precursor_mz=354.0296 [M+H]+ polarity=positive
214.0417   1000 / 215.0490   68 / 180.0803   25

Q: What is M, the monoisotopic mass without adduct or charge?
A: 353.0222
Q: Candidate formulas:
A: C16H13Cl2NO4 (+0.5 ppm), C10H10F3N5O2S2 (-1.4 ppm), C13H9FN3O6P (+2.9 ppm), C7H11F4N5O3S2 (-4.6 ppm); 61 CHNOPSFCl formulas within 5 ppm
Q: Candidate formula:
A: C16H13Cl2NO4
Q: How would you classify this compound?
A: Halobenzenes
Q: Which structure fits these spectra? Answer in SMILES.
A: O=C(O)COC(=O)Cc1ccccc1Nc1c(Cl)cccc1Cl
Q: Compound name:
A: Aceclofenac
Q: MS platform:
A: Orbitrap ID-X
Q: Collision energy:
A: NCE 60%
